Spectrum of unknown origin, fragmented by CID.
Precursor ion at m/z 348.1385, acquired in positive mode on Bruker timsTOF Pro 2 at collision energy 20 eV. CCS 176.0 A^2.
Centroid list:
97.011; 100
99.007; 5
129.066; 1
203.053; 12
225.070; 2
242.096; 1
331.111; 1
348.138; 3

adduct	[M+H]+
formula	C17H21N3O3S
groups	amide; imide; tertiary amine; urea; benzene ring; thiophene
name	{3-[methyl({4-[(thiophen-2-yl)methoxy]phenyl}methyl)amino]propanoyl}urea
smiles	c1(CN(C)CCC(=O)NC(N)=O)ccc(OCc2cccs2)cc1
